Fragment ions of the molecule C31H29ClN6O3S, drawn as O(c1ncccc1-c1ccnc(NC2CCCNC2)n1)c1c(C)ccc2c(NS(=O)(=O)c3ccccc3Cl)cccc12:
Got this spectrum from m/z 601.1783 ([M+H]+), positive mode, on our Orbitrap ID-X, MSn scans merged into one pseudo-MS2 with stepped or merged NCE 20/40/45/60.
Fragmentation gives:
major (over 30%): 84.081
moderate (5 to 30%): 56.049, 325.132, 326.140, 342.136, 343.144, 344.152, 601.180
minor (up to 5%): 55.054, 156.081, 157.089, 183.067, 227.093, 232.100, 324.125, 368.152
